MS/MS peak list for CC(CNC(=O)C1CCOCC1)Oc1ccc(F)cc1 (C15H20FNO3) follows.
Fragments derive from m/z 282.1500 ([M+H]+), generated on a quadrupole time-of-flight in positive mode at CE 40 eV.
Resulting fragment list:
65.040   6%
67.055   58%
83.050   4%
84.046   2%
85.066   100%
94.067   3%
95.029   3%
112.077   3%
113.060   4%
125.040   4%
152.107   8%
170.119   49%
CCS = 167.3
